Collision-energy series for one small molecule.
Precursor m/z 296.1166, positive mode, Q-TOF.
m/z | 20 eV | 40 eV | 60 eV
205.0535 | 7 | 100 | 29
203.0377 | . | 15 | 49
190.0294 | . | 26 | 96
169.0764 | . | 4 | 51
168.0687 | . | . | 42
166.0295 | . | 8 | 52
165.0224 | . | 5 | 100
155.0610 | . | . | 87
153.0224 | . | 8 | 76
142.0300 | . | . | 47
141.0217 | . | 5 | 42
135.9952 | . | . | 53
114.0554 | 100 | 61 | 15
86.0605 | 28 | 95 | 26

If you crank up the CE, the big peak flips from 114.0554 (C5H8NO2+) to 165.0224 (C8H6ClN2+).
Ion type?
[M+H]+
Assign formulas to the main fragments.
205.0535 C11H10ClN2+; 203.0377 C11H8ClN2+; 169.0764 C11H9N2+; 168.0687 C11H8N2+; 165.0224 C8H6ClN2+; 155.0610 C10H7N2+; 153.0224 C7H6ClN2+; 141.0217 C6H6ClN2+
Elemental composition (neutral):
C14H18ClN3O2
Identify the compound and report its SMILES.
N(c1ccc(Cl)cc1NC(=O)CN(C)C(C)=O)C1CC1
Compound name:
N-[5-chloro-2-(cyclopropylamino)phenyl]-2-(N-methylacetamido)acetamide
